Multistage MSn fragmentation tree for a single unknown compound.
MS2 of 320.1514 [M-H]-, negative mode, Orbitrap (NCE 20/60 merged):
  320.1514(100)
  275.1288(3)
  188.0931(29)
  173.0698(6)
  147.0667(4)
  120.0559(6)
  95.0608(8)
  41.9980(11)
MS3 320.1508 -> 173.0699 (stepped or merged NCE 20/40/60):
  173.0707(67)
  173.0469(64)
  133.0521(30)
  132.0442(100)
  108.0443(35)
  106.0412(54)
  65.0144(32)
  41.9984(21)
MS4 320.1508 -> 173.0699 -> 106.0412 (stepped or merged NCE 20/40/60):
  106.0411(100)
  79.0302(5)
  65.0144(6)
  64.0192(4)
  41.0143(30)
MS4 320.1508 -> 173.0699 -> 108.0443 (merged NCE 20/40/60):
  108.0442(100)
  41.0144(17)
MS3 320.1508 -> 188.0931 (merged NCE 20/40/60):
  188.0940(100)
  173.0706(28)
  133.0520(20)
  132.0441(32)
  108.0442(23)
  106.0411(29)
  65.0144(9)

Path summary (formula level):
C18H18N5O- -(C10H11O)-> C8H7N5- -(C3H3N2)-> C5H4N3-
C18H18N5O- -(C9H8O)-> C9H10N5-
Q: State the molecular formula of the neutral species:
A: C18H19N5O
Q: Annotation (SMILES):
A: c1cc(C)cc(C(=O)Nc2cnc(-n3nc(C)cc3C)nc2)c1C
